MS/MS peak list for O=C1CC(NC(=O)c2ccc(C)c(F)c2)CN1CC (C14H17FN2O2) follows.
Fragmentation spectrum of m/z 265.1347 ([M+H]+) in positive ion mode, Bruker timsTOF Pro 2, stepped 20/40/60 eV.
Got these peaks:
LARGE [> 30 %] | 112.076 [C6H10NO+]
MEDIUM [5–30 %] | 84.044 [C4H6NO+]	109.045 [C7H6F+]	137.040 [C8H6FO+]
SMALL [≤ 5 %] | 84.081 [C5H10N+]	265.135 [C14H18FN2O2+]
Ion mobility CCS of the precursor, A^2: 162.6
